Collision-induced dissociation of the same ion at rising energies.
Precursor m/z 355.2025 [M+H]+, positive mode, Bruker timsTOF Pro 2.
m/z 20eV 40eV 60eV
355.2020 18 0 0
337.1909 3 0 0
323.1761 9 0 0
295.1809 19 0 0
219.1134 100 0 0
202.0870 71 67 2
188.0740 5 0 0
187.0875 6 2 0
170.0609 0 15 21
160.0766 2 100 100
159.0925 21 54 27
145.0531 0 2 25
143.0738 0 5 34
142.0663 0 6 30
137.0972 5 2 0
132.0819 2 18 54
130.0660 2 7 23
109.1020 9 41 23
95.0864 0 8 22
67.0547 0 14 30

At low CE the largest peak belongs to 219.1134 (C12H15N2O2+); by high CE, 160.0766 (C10H10NO+) is largest.
Fragments: 295.1809 C19H23N2O+; 219.1134 C12H15N2O2+; 202.0870 C12H12NO2+; 170.0609 C11H8NO+; 160.0766 C10H10NO+; 159.0925 C10H11N2+; 143.0738 C10H9N+; 142.0663 C10H8N+
Formula: C21H26N2O3
Smiles: C(Cc1c[nH]c2ccccc12)(NC(=O)CC1CC2CCC1C2)C(=O)OC
Name: methyl (2R)-2-(2-{bicyclo[2.2.1]heptan-2-yl}acetamido)-3-(1H-indol-3-yl)propanoate
